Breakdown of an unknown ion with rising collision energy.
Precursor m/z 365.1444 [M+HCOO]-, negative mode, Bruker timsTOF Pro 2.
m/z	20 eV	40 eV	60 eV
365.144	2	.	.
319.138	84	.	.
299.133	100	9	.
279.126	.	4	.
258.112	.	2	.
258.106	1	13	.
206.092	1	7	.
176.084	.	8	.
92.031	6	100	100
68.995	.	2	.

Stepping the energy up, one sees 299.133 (C13H17F2N4O2-) lose its lead to 92.031 (C3H4F2N-).
Fragmentation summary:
319.138 C13H18F3N4O2-; 299.133 C13H17F2N4O2-; 258.106 C11H14F2N3O2-; 92.031 C3H4F2N-
What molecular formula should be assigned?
C13H19F3N4O2
Putative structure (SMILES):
Cc1c(C2OCCC2NC(=O)NC(C)C(F)(F)F)cnn1C
